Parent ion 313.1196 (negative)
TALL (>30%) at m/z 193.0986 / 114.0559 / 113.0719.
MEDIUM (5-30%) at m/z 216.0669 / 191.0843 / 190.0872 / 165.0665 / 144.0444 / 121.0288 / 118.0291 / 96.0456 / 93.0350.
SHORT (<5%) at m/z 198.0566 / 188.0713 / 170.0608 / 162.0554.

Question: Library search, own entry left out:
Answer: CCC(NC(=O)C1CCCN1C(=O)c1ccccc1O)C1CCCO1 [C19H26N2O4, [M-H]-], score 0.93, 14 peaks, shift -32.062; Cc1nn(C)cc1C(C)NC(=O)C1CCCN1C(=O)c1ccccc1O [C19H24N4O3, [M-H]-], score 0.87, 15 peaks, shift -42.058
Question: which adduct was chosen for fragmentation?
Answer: [M-H]-
Question: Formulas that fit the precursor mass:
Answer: C17H18N2O4 (+0.7 ppm), C16H23ClO4 (-5.1 ppm), C9H19FN4O7 (+9.9 ppm); 50 CHNOPSFCl formulas within 10 ppm
Question: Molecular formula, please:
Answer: C17H18N2O4
Question: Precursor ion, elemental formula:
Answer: C17H17N2O4-
Question: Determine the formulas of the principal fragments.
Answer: 216.0669 C12H10NO3-, 193.0986 C10H13N2O2-, 190.0872 C11H12NO2-, 113.0719 C5H9N2O-, 96.0456 C5H6NO-
Question: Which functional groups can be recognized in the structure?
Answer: amide; phenol; benzene ring; pyrrolidine; furan
Question: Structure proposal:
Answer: O=C(NCc1ccoc1)C1CCCN1C(=O)c1ccccc1O
Question: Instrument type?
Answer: Bruker timsTOF Pro 2
Question: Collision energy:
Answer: 40 eV
Question: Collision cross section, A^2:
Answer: 172.7
